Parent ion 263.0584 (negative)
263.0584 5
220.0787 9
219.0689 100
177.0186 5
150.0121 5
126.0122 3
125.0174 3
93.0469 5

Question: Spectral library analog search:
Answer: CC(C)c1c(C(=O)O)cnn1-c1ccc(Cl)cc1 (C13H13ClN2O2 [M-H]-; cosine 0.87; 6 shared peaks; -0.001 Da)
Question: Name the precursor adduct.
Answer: [M-H]-
Question: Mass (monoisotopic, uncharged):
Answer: 264.0666
Question: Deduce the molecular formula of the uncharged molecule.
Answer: C13H13ClN2O2
Question: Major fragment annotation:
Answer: 219.0689 C12H12ClN2-
Question: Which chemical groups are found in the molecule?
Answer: carboxylic acid; benzene ring; pyrazole; aryl chloride
Question: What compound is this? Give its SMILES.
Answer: CC(C)c1c(C(=O)O)cnn1-c1cccc(Cl)c1
Question: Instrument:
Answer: Bruker timsTOF Pro 2
Question: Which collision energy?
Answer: 20 eV
Question: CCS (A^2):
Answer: 165.6
